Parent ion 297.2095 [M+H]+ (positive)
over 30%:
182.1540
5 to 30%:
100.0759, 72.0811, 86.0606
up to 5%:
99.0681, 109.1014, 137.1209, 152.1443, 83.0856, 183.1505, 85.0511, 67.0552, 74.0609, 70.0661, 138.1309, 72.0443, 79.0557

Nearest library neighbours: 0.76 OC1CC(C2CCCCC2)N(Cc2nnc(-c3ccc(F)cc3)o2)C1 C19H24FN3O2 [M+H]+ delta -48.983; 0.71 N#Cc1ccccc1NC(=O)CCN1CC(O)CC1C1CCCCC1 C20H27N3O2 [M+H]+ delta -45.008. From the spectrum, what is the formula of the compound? C15H25FN4O. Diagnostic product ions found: 100.0759 = methylene-morpholinium. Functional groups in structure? tertiary amine; morpholine. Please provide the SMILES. FCCn1ncnc1CN1CCOC(C2CCCCC2)C1. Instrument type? Bruker timsTOF Pro 2. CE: 40 eV. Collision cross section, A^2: 173.8.
